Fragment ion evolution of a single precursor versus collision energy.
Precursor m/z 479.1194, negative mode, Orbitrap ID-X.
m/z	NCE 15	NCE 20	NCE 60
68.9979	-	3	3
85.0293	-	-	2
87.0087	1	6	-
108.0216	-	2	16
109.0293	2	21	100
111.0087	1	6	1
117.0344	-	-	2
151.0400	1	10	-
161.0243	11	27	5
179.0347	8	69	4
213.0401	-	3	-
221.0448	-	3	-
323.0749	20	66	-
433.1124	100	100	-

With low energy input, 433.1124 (C21H21O10-) is the prominent product ion; with high energy input, 109.0293 (C6H5O2-) is.
adduct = [M+HCOO]-
formula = C21H22O10
smiles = O=C1C=CC(O)(C=CC(=O)OCC2OC(Oc3ccc(O)cc3)C(O)C(O)C2O)C=C1
name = Robustaside D
reported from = Grevillea robusta
